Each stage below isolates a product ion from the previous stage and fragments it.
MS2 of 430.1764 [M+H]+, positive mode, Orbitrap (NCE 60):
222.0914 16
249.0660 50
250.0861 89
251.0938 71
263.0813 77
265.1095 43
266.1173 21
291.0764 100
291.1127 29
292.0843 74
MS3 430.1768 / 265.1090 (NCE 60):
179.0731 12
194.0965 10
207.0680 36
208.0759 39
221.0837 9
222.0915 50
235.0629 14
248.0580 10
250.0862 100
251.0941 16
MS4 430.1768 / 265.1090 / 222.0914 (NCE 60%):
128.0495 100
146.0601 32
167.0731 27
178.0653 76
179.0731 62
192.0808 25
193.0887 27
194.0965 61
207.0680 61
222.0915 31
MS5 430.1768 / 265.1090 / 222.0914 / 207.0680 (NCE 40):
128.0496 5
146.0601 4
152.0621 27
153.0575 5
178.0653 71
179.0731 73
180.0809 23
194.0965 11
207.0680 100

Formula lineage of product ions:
C25H24N3O4+, minus C8H9N2O2 gives C17H15NO2+, minus C2H3O gives C15H12NO+, minus CH3 gives C14H9NO+
formula	C25H23N3O4
smiles	COc1ccc(-c2cc(C(=O)NN=C(C)c3ccc(C)o3)c3ccccc3n2)c(OC)c1
